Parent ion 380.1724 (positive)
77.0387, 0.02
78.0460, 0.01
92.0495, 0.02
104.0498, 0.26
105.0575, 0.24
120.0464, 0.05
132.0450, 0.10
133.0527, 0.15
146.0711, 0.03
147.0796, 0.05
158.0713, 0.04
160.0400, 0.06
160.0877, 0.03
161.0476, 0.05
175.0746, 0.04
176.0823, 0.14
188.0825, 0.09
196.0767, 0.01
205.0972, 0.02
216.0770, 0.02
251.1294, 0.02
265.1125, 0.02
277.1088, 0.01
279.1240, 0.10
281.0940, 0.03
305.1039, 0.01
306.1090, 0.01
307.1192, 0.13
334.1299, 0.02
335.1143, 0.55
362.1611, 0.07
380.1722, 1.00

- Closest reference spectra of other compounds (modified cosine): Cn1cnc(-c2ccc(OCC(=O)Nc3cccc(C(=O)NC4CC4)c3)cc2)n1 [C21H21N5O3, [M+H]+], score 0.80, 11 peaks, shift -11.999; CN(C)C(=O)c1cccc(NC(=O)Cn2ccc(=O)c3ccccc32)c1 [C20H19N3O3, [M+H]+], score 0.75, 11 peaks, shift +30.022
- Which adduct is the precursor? [M+H]+
- Candidate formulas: C14H26ClF4N3O2 (+0.4 ppm), C11H23FN9O3P (+1.5 ppm), C20H21N5O3 (+1.8 ppm), C13H26N5O6P (+8.1 ppm); 78 CHNOPSFCl formulas within 10 ppm
- Empirical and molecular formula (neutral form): C20H21N5O3
- Output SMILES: CCNC(=O)c1cccc(NC(=O)COc2ccc(-c3ncnn3C)cc2)c1
- Proposed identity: N-ethyl-3-{2-[4-(1-methyl-1H-1,2,4-triazol-5-yl)phenoxy]acetamido}benzamide
- Instrument: Bruker timsTOF Pro 2
- Energy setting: stepped 20/40/60 eV
- Collision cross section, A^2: 186.6
